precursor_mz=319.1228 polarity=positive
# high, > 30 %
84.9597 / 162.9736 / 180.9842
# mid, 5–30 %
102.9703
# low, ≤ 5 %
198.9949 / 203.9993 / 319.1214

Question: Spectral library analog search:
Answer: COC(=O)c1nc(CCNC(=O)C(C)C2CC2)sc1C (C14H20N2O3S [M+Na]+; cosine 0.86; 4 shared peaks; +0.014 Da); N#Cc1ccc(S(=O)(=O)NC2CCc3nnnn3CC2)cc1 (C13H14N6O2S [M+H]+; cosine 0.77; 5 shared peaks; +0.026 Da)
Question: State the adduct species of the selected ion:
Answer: [M+Na]+
Question: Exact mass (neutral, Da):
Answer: 296.1336
Question: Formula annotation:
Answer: C15H18F2N2O2
Question: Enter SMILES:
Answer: O=C(CCc1cccc(F)c1F)NC1CCCCNC1=O
Question: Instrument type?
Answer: Orbitrap ID-X
Question: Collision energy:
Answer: NCE 30%
